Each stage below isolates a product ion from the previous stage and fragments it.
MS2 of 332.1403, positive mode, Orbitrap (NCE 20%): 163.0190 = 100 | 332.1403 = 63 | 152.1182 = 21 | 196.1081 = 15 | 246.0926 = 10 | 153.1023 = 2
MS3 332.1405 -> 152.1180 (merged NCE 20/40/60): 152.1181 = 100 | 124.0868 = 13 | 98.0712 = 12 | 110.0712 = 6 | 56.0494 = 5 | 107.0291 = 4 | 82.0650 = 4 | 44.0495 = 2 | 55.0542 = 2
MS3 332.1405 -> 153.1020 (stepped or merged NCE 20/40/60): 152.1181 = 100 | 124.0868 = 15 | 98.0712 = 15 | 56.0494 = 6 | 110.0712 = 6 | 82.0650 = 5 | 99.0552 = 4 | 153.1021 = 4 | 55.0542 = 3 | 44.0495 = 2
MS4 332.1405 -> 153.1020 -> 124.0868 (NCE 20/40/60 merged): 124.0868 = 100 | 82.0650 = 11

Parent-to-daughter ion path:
C17H19FN3O3+ -(C9H5FO3)-> C8H14N3+
C17H19FN3O3+ -(C9H6FNO2)-> C8H13N2O+
{"adduct": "[M+H]+", "formula": "C17H18FN3O3", "smiles": "O=C(c1ccc(F)c2occc12)N1CCCC(N2CCNC2=O)C1"}
